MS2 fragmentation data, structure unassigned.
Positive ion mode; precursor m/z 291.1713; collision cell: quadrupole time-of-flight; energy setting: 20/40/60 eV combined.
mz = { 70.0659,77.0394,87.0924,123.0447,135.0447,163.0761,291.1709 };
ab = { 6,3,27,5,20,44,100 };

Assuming [M+H]+, subtracting the adduct gives 291.1713 - 1.0073 = 290.1640 Da for the neutral.
The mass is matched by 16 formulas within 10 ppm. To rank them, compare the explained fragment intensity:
C16H22N2O3 +3.4 ppm, 91%
C9H19FN8O2 +8.7 ppm, 72%
C10H23N6O2P +6.9 ppm, 33%
C14H19FN6 -5.2 ppm, 26%
Best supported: C16H22N2O3, mass error +3.4 ppm, RDBE 7.
With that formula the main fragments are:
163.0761 C10H11O2+, loss of C6H12N2O
135.0447 C8H7O2+, loss of C8H16N2O
123.0447 C7H7O2+, loss of C9H16N2O
87.0924 C4H11N2+, loss of C12H12O3
77.0394 C6H5+, loss of C10H18N2O3; phenyl
70.0659 C4H8N+, loss of C12H15NO3; pyrrolinium (proline/pyrrolidine immonium)
Hit: 1-[(3R)-3-aminopyrrolidin-1-yl]-3-(3,4-dihydro-2H-1,5-benzodioxepin-7-yl)propan-1-one, C16H22N2O3, O1CCCOc2cc(CCC(=O)N3CCC(N)C3)ccc21
